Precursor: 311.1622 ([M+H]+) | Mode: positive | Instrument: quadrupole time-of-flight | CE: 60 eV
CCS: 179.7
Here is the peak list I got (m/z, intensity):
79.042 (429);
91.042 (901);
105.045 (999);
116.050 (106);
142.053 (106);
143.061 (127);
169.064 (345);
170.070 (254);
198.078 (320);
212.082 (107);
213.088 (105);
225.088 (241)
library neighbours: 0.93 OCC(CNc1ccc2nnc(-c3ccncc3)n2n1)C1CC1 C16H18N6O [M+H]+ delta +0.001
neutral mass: 310.1542
formula: C16H18N6O
precursor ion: C16H19N6O+
fragments: 225.088 C11H9N6+; 198.078 C10H8N5+; 79.042 C5H5N+
smiles: c1cc(-c2nnc3ccc(NCC4CC(C)CO4)nn23)ccn1
